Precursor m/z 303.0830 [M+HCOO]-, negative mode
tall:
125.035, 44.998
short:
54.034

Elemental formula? C10H14N2O6. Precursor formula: C11H15N2O8-. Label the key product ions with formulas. 125.035 C5H5N2O2-. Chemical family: Pyrimidine nucleosides. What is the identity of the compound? 3-Methyluridine. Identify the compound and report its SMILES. Cn1c(=O)ccn(C2OC(CO)C(O)C2O)c1=O. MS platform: Orbitrap ID-X. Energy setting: NCE 60%.
